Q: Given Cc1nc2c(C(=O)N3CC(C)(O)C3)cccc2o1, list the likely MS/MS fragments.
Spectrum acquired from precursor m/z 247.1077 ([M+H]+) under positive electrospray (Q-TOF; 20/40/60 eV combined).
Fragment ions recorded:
m/z 78.035: 3
m/z 91.019: 10
m/z 104.051: 5
m/z 106.029: 11
m/z 132.045: 32
m/z 160.041: 100
m/z 178.051: 3
m/z 247.108: 21
CCS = 151.8
